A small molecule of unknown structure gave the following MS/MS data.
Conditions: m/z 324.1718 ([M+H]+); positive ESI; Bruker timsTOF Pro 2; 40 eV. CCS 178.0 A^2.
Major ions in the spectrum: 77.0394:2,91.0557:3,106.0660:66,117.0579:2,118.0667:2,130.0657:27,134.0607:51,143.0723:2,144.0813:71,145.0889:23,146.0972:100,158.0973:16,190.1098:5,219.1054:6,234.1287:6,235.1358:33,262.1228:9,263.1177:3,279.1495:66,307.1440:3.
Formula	C19H21N3O2
Name	1-[(4-carbamoylphenyl)methyl]-2-methyl-1,2,3,4-tetrahydroquinoline-4-carboxamide
Smiles	c1ccc2c(c1)C(C(N)=O)CC(C)N2Cc1ccc(C(N)=O)cc1
